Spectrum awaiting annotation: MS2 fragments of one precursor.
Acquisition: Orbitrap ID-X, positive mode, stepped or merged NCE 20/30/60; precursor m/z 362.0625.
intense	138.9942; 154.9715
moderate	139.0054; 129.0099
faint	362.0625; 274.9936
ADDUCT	[M+H]+
NEUTRAL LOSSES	C4H9NO (morpholine) to 274.9936
FORMULA	C18H16ClNO3S
SMILES	O=C(Oc1ccccc1C(=S)N1CCOCC1)c1ccc(Cl)cc1
